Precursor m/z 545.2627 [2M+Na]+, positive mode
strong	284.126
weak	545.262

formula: C15H19NO3
fragments: 284.126 C15H19NNaO3+
instrument: Bruker timsTOF Pro 2
collision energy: 20 eV
ccs: 237.7
